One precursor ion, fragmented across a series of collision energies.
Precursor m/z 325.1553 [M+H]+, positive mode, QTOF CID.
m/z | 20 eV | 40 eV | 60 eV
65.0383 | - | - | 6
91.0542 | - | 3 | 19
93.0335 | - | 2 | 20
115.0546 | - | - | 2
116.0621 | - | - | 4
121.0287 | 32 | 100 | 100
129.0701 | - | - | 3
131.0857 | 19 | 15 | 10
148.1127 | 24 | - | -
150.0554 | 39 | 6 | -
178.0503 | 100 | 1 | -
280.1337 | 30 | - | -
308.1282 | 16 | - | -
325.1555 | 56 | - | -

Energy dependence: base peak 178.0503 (C9H8NO3+) at low CE -> 121.0287 (C7H5O2+) at high CE.
Question: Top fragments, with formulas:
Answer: 308.1282 C19H18NO3+, 280.1337 C18H18NO2+, 178.0503 C9H8NO3+, 150.0554 C8H8NO2+, 148.1127 C10H14N+, 131.0857 C10H11+, 121.0287 C7H5O2+, 93.0335 C6H5O+
Question: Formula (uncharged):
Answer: C19H20N2O3
Question: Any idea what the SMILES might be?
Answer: NC(=O)COc1ccccc1C(=O)NC1CCc2ccccc2C1
